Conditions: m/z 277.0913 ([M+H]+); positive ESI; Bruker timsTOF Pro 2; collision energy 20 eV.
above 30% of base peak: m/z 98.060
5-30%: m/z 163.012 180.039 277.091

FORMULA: C10H11F3N4O2
FRAGMENTS: 180.039 C5H5F3N3O+, 163.012 C5H2F3N2O+, 98.060 C5H8NO+
RDBE: 6
SMILES: CN1CC(NC(=O)c2nc[nH]c2C(F)(F)F)CC1=O
